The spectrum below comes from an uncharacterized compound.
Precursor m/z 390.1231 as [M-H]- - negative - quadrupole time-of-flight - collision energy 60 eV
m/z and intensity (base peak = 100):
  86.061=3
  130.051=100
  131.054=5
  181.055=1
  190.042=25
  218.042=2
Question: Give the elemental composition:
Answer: C19H22ClN3O4
Question: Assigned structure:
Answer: Cc1ccc(-n2nc(C)c(CC(=O)N3CCOCC3C(=O)O)c2C)cc1Cl
Question: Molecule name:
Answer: 4-{2-[1-(3-chloro-4-methylphenyl)-3,5-dimethyl-1H-pyrazol-4-yl]acetyl}morpholine-3-carboxylic acid
